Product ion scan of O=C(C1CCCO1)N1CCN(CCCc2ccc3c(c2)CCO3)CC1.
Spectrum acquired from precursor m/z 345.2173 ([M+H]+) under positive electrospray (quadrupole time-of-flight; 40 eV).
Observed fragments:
minor (up to 5%): 156.102 [C8H14NO2+],87.092 [C4H11N2+],245.165 [C15H21N2O+],86.060 [C4H8NO+],142.087 [C7H12NO2+]
intermediate (5 to 30%): 161.097 [C11H13O+],302.175 [C18H24NO3+],345.217 [C20H29N2O3+],204.139 [C13H18NO+],232.134,99.092 [C5H11N2+],168.103 [C9H14NO2+],98.061 [C5H8NO+]
dominant (over 30%): 247.181 [C15H23N2O+],133.065 [C9H9O+],71.049 [C4H7O+]
CCS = 181.7
